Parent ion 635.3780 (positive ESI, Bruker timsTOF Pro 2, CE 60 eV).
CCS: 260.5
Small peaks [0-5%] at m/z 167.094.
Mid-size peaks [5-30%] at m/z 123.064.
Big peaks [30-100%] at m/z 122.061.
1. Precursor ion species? [2M+H]+
2. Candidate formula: C16H23N5O2
3. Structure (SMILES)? CCc1nc(CN2CCN(C(=O)c3ccc(C)n3C)CC2)no1
